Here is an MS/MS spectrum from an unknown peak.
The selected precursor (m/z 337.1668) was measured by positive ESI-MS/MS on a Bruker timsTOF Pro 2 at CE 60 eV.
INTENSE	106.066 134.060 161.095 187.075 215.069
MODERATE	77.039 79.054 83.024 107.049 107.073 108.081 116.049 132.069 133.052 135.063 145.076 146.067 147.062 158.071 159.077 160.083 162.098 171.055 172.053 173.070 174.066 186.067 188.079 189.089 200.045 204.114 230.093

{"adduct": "[M+H]+", "formula": "C19H20N4O2", "smiles": "COc1cccc(-c2cc(NC(=O)Cc3ccncc3C)n(C)n2)c1"}
